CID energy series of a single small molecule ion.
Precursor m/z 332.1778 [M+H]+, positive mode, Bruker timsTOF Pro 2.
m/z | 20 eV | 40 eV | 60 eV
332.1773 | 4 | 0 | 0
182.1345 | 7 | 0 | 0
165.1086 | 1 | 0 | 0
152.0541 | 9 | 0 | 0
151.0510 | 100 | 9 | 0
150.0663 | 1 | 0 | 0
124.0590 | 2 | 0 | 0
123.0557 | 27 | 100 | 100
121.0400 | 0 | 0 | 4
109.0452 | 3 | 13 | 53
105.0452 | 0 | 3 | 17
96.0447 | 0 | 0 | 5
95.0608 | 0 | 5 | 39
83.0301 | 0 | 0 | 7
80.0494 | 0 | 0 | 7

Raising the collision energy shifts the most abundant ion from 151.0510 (C7H7N2O2+) to 123.0557 (C6H7N2O+).
formula: C18H22FN3O2
smiles: Cc1ccc(=O)n(CC(=O)NC(Cc2ccc(F)cc2)C(C)C)n1
